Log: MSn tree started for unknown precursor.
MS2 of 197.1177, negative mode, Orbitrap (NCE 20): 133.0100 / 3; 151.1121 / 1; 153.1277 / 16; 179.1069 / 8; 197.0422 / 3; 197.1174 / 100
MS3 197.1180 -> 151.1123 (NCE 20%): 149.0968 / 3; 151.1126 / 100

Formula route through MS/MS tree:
C11H17O3- -(CH2O2)-> C10H15O-
adduct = [M-H]-
formula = C11H18O3
smiles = C1CCCCC1C1(O)CC(C(=O)O)C1
